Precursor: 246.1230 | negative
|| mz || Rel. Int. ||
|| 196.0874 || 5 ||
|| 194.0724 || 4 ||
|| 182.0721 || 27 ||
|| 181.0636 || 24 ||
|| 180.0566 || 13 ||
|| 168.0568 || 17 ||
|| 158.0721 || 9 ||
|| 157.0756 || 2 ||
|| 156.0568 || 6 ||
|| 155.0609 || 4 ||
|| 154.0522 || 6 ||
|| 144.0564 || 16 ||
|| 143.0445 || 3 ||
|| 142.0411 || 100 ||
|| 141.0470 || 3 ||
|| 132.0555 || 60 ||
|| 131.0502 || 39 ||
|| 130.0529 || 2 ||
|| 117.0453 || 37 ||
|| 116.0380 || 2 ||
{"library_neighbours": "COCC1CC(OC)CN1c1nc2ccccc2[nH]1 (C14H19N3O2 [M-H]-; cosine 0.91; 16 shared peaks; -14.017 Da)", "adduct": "[M-H]-", "neutral_mass": "247.1321", "formula": "C13H17N3O2", "precursor_ion": "C13H16N3O2-", "fragments": "182.0721 C11H8N3-, 168.0568 C10H6N3-, 142.0411 C8H4N3-, 132.0555 C7H6N3-, 117.0453 C7H5N2-", "name": "[(2S,4S)-1-(1H-1,3-benzodiazol-2-yl)-4-methoxypyrrolidin-2-yl]methanol", "smiles": "COC1CC(CO)N(c2nc3ccccc3[nH]2)C1", "instrument": "Bruker timsTOF Pro 2", "collision_energy": "60 eV", "ccs": "158.9"}
